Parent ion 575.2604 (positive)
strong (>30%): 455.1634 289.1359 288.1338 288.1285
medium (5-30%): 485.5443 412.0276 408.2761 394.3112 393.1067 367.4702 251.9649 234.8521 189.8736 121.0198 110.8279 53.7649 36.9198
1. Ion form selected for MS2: [2M+H]+
2. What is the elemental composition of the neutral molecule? C15H17N3O3
3. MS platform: Bruker timsTOF Pro 2
4. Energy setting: 20 eV
5. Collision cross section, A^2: 237.5
